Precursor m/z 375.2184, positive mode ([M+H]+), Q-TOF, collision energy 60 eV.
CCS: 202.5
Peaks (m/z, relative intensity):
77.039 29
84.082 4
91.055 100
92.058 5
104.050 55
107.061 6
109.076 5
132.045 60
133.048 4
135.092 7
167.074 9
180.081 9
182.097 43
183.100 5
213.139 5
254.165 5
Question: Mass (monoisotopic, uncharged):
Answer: 374.2107
Question: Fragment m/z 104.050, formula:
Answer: C7H6N+
Question: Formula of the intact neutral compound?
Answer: C23H26N4O
Question: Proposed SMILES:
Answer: c1(C(C(=O)Nc2ccccc2)N2CCC(c3cnn(C)c3)CC2)ccccc1
